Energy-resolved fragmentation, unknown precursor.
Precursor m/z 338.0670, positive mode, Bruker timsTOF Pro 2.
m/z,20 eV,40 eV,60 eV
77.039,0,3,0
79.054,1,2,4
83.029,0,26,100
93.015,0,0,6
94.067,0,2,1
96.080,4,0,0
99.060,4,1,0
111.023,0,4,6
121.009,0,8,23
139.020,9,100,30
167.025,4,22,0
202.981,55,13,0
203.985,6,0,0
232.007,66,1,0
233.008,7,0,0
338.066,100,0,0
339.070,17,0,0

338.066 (C13H15F3NO4S+) dominates at low energy and 83.029 (C5H4F+) at high energy.
Adduct: [M+H]+
Fragments: 232.007 C8H7FNO4S+; 202.981 C7H4FO4S+; 83.029 C5H4F+
Formula: C13H14F3NO4S
Smiles: CC1(CC(F)F)CN(S(=O)(=O)c2ccc(C(=O)O)c(F)c2)C1
Name: 4-{[3-(2,2-difluoroethyl)-3-methylazetidin-1-yl]sulfonyl}-2-fluorobenzoic acid
